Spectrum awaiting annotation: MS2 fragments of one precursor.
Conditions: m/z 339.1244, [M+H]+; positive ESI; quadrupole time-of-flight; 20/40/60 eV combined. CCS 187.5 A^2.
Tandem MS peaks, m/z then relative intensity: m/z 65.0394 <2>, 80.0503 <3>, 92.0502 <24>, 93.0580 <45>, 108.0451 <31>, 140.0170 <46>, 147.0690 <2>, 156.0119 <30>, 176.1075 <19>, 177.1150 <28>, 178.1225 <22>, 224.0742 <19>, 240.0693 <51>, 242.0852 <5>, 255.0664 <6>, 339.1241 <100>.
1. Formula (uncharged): C13H18N6O3S
2. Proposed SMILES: CCC(C)C(=O)Nc1ccc(S(=O)(=O)Nc2nnn(C)n2)cc1
